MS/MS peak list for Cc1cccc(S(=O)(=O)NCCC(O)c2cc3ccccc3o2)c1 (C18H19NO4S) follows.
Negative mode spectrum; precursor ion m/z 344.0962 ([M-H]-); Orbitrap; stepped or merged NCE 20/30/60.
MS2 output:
high (over 30%): 344.097; 117.034; 161.060; 226.054; 170.028
mid (5 to 30%): 155.017; 106.066; 41.003; 43.019; 133.066; 119.050; 173.060
low (up to 5%): 184.043; 63.962
